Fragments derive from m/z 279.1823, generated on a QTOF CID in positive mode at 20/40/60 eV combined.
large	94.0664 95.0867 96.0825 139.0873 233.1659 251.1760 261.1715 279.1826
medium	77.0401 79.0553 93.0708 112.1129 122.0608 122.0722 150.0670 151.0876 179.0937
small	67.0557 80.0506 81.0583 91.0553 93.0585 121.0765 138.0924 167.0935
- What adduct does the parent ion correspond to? [M+H]+
- Proposed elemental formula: C14H22N4O2
- SMILES: OC1CCCCC1CNC(=O)C1CCc2[nH]nnc2C1
